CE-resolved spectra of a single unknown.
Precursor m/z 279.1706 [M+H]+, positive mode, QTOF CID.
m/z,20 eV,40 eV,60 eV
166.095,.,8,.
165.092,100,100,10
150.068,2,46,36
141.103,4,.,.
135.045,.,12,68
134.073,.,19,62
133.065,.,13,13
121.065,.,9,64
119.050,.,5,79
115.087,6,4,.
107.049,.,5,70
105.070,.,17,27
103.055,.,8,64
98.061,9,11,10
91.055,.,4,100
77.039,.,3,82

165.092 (C10H13O2+) dominates at low energy and 91.055 (C7H7+) at high energy.
fragments: 165.092 C10H13O2+, 150.068 C9H10O2+, 135.045 C8H7O2+, 134.073 C9H10O+, 133.065 C9H9O+, 121.065 C8H9O+, 119.050 C8H7O+, 107.049 C7H7O+
formula: C15H22N2O3
smiles: COc1ccc(C(C)NC(=O)N2CCCC2)cc1OC
